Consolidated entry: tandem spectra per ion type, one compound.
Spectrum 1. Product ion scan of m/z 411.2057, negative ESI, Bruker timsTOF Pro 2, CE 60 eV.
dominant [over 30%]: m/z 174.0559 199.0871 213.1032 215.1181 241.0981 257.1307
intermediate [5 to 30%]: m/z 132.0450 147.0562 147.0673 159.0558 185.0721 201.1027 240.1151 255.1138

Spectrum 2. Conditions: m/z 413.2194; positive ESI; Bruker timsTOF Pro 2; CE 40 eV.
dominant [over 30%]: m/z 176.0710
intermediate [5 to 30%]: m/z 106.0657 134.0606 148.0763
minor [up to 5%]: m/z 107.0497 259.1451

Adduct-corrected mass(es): 412.2130 from 411.2057 as [M-H]-, 412.2121 from 413.2194 as [M+H]+.
What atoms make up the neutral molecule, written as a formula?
C22H28N4O4
Annotate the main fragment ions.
from the [M-H]- precursor, 257.1307 C15H17N2O2-; 241.0981 C14H13N2O2-; 215.1181 C13H15N2O-; 213.1032 C13H13N2O-; 199.0871 C12H11N2O-
Putative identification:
N-(2-methyl-3-{2-[5-(oxan-4-yl)-1,3,4-oxadiazol-2-yl]piperidine-1-carbonyl}phenyl)acetamide
Top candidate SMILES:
c1(C)c(NC(C)=O)cccc1C(=O)N1CCCCC1c1nnc(C2CCOCC2)o1
